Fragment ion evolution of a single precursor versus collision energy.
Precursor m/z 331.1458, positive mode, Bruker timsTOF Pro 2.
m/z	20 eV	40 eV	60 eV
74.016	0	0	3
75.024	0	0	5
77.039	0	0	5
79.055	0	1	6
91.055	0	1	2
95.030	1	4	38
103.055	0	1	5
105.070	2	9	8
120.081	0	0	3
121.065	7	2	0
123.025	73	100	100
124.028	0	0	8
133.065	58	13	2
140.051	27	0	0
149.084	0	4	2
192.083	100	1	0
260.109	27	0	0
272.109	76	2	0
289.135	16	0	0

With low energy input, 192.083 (C11H11FNO+) is the prominent product ion; with high energy input, 123.025 (C7H4FO+) is.
1. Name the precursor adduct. [M+H]+
2. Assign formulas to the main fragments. 289.135 C16H18FN2O2+, 272.109 C16H15FNO2+, 260.109 C15H15FNO2+, 192.083 C11H11FNO+, 140.051 C7H7FNO+, 133.065 C9H9O+, 123.025 C7H4FO+, 95.030 C6H4F+
3. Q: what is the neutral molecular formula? C18H19FN2O3
4. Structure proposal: CC(=O)NCc1ccc(C2CCCN2C(=O)c2ccccc2F)o1
5. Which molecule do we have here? N-({5-[1-(2-fluorobenzoyl)pyrrolidin-2-yl]furan-2-yl}methyl)acetamide
